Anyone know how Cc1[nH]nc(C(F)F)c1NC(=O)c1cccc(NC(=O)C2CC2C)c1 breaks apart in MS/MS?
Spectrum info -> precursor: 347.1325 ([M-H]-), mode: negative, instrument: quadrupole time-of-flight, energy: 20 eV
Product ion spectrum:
214.0879: 0.058
225.0787: 0.020
307.1211: 1.000
327.1263: 0.055
347.1332: 0.071
CCS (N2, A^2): 185.0
